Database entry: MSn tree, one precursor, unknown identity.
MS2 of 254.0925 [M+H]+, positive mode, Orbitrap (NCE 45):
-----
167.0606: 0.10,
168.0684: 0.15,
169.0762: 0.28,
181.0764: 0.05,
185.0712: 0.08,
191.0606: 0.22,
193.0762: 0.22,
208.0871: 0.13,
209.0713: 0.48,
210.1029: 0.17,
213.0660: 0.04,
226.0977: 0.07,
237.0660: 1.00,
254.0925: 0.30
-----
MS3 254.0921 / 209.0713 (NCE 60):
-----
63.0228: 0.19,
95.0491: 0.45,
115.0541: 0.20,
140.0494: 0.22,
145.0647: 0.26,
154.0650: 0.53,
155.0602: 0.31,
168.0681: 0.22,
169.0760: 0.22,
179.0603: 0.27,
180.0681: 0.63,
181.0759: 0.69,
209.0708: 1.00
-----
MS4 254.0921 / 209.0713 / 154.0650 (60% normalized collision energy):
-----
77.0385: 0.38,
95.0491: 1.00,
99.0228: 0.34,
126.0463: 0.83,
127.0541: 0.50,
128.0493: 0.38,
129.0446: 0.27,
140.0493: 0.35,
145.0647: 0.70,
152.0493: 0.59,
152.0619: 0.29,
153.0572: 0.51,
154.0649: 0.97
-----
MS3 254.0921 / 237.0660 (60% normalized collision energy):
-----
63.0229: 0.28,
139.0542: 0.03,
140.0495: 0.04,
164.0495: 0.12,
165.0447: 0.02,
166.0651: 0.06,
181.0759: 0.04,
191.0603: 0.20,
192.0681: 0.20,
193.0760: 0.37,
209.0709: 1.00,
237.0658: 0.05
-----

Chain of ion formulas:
C14H12N3O2+, minus CH3NO gives C13H9N2O+, minus C2HNO gives C11H8N+
C14H12N3O2+, minus H3N gives C14H9N2O2+
{"formula": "C14H11N3O2", "smiles": "Cc1nn(-c2ccccc2)c2ncc(C(=O)O)cc12"}
